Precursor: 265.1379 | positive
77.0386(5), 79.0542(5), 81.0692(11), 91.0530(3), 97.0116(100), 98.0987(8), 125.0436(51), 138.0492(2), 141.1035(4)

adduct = [M+H-H2O]+
neutral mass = 282.1402
formula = C14H22N2O2S
fragments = 125.0436 C7H9S+; 97.0116 C5H5S+; 81.0692 C6H9+; 79.0542 C6H7+; 77.0386 C6H5+
smiles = CC(CNC(=O)NCC1CCC(O)C1)c1ccsc1
instrument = Bruker timsTOF Pro 2
collision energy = 40 eV
ccs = 158.1
